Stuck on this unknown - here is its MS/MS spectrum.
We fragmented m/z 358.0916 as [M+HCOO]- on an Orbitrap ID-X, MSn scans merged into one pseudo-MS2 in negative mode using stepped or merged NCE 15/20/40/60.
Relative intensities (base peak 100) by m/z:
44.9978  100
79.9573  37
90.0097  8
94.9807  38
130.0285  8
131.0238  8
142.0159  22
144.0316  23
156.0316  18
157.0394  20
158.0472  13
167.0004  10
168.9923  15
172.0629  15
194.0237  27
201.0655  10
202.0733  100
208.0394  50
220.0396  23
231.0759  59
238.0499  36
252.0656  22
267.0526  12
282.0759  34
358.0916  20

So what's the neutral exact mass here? 313.0942
Top-ranked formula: C12H16ClN5O3
Best-matching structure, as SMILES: OCC(O)Cn1cnc(Cl)c2nc(N3CCOCC3)nc1-2
